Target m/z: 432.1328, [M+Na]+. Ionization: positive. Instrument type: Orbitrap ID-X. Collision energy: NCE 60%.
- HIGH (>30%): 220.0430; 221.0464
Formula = C20H22F3N3OS
Name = 1-(3-methylpiperidin-1-yl)-2-{[4-phenyl-6-(trifluoromethyl)pyrimidin-2-yl]sulfanyl}propan-1-one
Smiles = CC1CCCN(C(=O)C(C)Sc2nc(-c3ccccc3)cc(C(F)(F)F)n2)C1
